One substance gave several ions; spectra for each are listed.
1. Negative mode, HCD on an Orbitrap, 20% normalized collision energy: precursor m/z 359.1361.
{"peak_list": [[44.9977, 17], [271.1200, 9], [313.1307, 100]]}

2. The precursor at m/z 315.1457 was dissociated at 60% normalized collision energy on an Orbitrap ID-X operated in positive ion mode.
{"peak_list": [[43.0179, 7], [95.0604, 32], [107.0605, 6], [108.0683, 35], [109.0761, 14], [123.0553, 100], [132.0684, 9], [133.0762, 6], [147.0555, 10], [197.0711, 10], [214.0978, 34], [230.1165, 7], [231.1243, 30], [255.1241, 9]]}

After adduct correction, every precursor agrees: 314.1379 from 359.1361 as [M+HCOO]-, 314.1384 from 315.1457 as [M+H]+.
{"formula": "C16H18N4O3", "fragments": "from the [M+HCOO]- precursor, 313.1307 C16H17N4O3-, 271.1200 C14H15N4O2-", "smiles": "CC(=O)Nc1ccc(Oc2ccc(NC(C)=O)c(N)c2)cc1N"}
